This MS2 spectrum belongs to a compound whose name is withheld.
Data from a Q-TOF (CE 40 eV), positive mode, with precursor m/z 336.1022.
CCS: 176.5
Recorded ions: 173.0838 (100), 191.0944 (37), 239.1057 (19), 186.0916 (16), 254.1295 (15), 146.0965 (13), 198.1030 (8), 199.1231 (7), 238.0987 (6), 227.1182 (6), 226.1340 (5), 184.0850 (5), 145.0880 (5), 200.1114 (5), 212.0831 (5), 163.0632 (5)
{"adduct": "[M+H]+", "formula": "C15H17N3O4S", "groups": "carboxylic acid; aniline nitrogen; sulfonamide; benzene ring; pyrazole", "smiles": "n1(C)nccc1S(=O)(=O)Nc1cc2c(cc1C(=O)O)CCCC2"}
